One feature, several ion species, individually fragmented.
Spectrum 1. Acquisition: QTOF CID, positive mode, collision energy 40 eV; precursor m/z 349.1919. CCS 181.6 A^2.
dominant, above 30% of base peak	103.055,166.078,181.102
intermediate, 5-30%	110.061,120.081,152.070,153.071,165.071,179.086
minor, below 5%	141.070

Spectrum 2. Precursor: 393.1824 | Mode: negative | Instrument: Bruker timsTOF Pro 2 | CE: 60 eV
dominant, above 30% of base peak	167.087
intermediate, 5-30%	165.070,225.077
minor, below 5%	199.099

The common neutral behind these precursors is 348.1846 from 349.1919 as [M+H]+, 348.1842 from 393.1824 as [M+HCOO]-.
Q: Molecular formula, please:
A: C22H24N2O2
Q: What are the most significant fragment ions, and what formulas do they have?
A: from the [M+HCOO]- precursor, 167.087 C13H11-, 165.070 C13H9-
Q: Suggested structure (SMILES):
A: Cc1noc(C)c1CCC(=O)NCC(c1ccccc1)c1ccccc1
